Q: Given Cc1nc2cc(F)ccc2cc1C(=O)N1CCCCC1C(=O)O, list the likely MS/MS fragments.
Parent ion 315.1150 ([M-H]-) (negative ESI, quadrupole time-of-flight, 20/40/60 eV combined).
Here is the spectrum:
abundant, over 30%: 271.1255 [C16H16FN2O-] / 315.1156 [C17H16FN2O3-]
less abundant, 5 to 30%: 160.0570 [C10H7FN-] / 269.1097 [C16H14FN2O-]
CCS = 174.7
